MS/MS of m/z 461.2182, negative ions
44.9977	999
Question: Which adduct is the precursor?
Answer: [M+HCOO]-
Question: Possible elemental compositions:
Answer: C24H32O6 (+0.3 ppm), C19H35F3O4S (-2.0 ppm), C15H26F2N10O2 (-2.0 ppm), C25H33FO2S (+3.5 ppm); 48 CHNOPSFCl formulas within 5 ppm
Question: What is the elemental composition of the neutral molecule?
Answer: C24H32O6
Question: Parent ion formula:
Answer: C25H33O8-
Question: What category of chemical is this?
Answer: Steroids and steroid derivatives / Hydroxysteroids
Question: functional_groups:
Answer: ketone; alcohol; steroid-type tetracycle
Question: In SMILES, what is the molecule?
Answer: CC1(C)OC2CC3C4CCC5=CC(=O)C=CC5(C)C4C(O)CC3(C)C2(C(=O)CO)O1
Question: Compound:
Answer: Desonide
Question: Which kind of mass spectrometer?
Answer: Orbitrap ID-X
Question: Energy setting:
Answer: NCE 60%
